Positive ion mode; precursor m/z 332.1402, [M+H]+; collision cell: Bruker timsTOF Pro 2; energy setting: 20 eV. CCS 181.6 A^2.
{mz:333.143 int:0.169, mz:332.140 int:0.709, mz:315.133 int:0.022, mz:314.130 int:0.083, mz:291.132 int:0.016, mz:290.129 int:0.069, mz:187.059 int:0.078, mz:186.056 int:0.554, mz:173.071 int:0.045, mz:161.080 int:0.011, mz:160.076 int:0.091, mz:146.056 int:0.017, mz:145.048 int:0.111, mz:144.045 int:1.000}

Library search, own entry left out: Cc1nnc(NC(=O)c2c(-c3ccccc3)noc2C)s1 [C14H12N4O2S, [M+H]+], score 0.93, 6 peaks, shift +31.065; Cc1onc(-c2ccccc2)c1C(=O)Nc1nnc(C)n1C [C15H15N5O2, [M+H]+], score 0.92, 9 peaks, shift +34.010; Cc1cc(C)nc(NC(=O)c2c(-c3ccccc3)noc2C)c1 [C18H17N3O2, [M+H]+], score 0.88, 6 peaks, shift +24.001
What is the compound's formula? C20H17N3O2
Fragmentation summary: 314.130 C20H16N3O+; 290.129 C18H16N3O+; 186.056 C11H8NO2+; 160.076 C10H10NO+; 144.045 C9H6NO+
Annotated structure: Cc1cc2cc(NC(=O)c3c(-c4ccccc4)noc3C)ccc2[nH]1
